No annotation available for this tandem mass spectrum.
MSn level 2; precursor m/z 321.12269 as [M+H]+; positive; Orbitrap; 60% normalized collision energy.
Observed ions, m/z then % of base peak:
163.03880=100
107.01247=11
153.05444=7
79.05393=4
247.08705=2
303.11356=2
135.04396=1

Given [M+H]+, one obtains M = 321.12269 - 1.0073 = 320.1154 Da.
Note: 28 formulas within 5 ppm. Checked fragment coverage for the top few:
C9H14F2N8O3 -0.9 ppm, 100%
C19H16N2O3 -2.1 ppm, 100%
C10H18FN6O3P -2.5 ppm, 100%
C11H18ClFN6O2 -3.0 ppm, 100%
C12H22ClN4O2P -4.6 ppm, 100%
Tied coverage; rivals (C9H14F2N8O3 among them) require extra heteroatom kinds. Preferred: C19H16N2O3, -2.1 ppm, RDBE 13.
Main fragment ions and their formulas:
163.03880 C9H7O3+, loss of C10H10N2
107.01247 C6H3O2+, loss of C13H14N2O
79.05393 C6H7+, loss of C13H10N2O3
Fragment-to-structure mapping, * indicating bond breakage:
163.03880 *C(=O)c1ccc2c(c1)OCCO2
What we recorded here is N-(2-methylquinolin-8-yl)-2,3-dihydro-1,4-benzodioxine-6-carboxamide, with formula C19H16N2O3 and SMILES Cc1ccc2cccc(NC(=O)c3ccc4c(c3)OCCO4)c2n1.
